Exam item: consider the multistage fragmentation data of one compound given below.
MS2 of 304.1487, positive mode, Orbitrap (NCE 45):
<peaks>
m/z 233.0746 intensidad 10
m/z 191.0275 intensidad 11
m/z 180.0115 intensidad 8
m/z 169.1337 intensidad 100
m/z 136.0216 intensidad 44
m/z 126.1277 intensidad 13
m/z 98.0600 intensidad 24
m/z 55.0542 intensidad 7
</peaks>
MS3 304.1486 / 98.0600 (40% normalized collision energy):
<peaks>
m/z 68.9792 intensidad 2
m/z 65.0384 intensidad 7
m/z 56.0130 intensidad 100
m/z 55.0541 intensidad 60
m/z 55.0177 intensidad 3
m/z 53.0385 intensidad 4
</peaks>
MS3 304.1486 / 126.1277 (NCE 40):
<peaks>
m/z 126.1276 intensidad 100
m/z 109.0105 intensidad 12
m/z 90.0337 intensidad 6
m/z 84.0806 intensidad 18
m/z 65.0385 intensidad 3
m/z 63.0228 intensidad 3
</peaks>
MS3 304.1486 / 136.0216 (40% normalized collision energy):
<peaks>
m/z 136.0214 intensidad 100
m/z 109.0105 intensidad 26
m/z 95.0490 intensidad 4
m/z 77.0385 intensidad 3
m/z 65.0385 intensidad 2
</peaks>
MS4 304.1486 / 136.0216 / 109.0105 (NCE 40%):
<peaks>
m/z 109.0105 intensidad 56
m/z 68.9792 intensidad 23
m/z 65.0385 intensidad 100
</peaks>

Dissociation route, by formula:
C16H22N3OS+, minus C11H14N2S gives C5H8NO+
C16H22N3OS+, minus C8H6N2OS gives C8H16N+
C16H22N3OS+, minus C9H16N2O gives C7H6NS+, minus CHN gives C6H5S+
What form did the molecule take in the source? [M+H]+. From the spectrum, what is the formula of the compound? C16H21N3OS. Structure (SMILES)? O=C(NCCCCN1CCCC1)c1nc2ccccc2s1.
